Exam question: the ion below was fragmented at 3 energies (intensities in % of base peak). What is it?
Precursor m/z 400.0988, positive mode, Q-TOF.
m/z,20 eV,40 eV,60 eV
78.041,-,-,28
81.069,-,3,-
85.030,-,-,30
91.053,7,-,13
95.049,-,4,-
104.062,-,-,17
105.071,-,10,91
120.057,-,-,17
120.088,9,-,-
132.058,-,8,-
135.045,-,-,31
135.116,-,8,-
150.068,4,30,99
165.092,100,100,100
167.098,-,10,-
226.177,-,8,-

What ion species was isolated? [M+H]+. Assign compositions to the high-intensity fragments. 165.092 C10H13O2+, 135.045 C8H7O2+, 105.071 C8H9+, 104.062 C8H8+, 91.053 C7H7+. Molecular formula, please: C18H22ClNO5S. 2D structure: CCOc1ccc(Cl)cc1S(=O)(=O)NCCc1ccc(OC)c(OC)c1.
